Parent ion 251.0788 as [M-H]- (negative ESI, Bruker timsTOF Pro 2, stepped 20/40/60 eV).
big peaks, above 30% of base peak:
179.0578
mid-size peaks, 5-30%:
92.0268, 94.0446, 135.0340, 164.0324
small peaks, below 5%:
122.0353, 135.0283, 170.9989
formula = C10H12N4O4
name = 3-(1,3-dimethyl-2,6-dioxo-2,3,6,7-tetrahydro-1H-purin-7-yl)propanoic acid
smiles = Cn1c(=O)c2c(ncn2CCC(=O)O)n(C)c1=O
